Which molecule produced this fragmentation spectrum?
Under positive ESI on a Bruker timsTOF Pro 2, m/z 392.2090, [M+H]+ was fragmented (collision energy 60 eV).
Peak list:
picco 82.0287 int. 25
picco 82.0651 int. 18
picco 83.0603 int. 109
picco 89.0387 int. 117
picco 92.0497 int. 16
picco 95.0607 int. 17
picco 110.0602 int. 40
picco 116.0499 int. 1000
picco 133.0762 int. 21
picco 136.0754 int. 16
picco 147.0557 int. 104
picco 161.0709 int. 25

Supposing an [M+H]+ ion, M works out to 392.2090 - 1.0073 = 391.2017 Da.
Of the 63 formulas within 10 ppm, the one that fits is C22H25N5O2 (+2.3 ppm, RDBE 13).
With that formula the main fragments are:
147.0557 C8H7N2O+, loss of C14H19N3O
116.0499 C8H6N+, loss of C14H20N4O2
110.0602 C6H8NO+, loss of C16H18N4O
89.0387 C7H5+, loss of C15H21N5O2
83.0603 C4H7N2+, loss of C18H19N3O2
Portions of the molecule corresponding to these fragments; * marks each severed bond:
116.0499 *Cc1cccc(C#N)c1
110.0602 *CCC(=O)N(*)C1CC1
89.0387 *Cc1cccc(*)c1
83.0603 *c1ccnn1C
ID: CN(Cc1cccc(C#N)c1)C(=O)C1CCC(=O)N(C2CC2)C1c1ccnn1C  FORMULA: C22H25N5O2
